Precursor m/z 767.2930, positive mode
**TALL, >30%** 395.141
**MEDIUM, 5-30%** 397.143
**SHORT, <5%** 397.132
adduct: [2M+Na]+
formula: C20H24N2O3S
rdbe: 10
instrument: Bruker timsTOF Pro 2
collision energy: 40 eV
ccs: 276.2
